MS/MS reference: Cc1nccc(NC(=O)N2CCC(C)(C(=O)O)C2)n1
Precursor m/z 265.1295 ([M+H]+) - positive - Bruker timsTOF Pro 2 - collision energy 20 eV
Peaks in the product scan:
265.130 578 C12H17N4O3+
156.066 41 C7H10NO3+
136.051 999 C6H6N3O+
130.087 598 C6H12NO2+
128.071 99 C6H10NO2+
112.076 120 C6H10NO+
111.056 98 C5H7N2O+
110.072 99 C5H8N3+
84.081 68 C5H10N+
